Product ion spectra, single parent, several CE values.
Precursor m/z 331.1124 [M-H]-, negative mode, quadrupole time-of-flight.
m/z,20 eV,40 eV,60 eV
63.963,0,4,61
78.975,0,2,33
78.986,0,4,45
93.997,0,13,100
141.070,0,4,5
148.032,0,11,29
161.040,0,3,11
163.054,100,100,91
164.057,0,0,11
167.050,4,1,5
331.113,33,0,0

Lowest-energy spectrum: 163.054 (C5H11N2O2S-) on top. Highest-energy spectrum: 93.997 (CH4NO2S-) on top.
Fragments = 163.054 C5H11N2O2S-, 93.997 CH4NO2S-, 78.986 CH3O2S-, 78.975 HNO2S-, 63.963 O2S-
Formula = C17H20N2O3S
Smiles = CS(=O)(=O)NC1CCN(C(=O)Cc2cccc3ccccc23)C1
